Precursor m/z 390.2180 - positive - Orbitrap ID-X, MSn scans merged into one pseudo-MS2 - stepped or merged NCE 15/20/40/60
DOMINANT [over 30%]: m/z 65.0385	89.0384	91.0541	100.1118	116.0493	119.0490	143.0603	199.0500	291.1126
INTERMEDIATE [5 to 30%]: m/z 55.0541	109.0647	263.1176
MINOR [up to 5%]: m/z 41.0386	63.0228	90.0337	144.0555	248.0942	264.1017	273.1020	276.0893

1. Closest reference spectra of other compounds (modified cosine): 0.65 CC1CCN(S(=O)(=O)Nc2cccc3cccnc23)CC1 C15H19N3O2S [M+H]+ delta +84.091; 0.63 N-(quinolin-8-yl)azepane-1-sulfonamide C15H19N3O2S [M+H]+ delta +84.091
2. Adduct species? [M+H]+
3. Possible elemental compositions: C24H27N3O2 (+1.0 ppm), C12H30F2N7O3P (-2.2 ppm), C14H34ClFN5O2P (-4.0 ppm), C19H27F4N3O (+4.4 ppm), C11H32ClN9O2S (+4.9 ppm); 32 CHNOPSFCl formulas within 5 ppm
4. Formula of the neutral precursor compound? C24H27N3O2
5. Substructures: amide, benzene ring, indole, piperidine
6. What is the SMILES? C1CN(C(=O)c2[nH]c3ccc(C)cc3c2NC(=O)c2cccc(C)c2)CCC1C
